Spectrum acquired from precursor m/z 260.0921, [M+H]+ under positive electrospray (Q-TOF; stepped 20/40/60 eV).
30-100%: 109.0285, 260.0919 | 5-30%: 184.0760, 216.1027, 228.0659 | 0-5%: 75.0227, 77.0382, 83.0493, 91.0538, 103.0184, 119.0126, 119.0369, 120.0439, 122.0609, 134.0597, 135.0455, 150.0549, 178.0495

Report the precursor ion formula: C14H14NO4+. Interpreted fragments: 228.0659 C13H10NO3+; 216.1027 C13H14NO2+; 184.0760 C12H10NO+; 178.0495 C9H8NO3+; 122.0609 C7H8NO+; 109.0285 C6H5O2+; 83.0493 C5H7O+; 77.0382 C6H5+. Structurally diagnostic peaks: 77.0382 = phenyl. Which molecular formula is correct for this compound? C14H13NO4. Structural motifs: ester; amide; methoxy; benzene ring; furan. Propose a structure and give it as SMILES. COC(=O)c1ccc(NC(=O)c2ccc(C)o2)cc1.
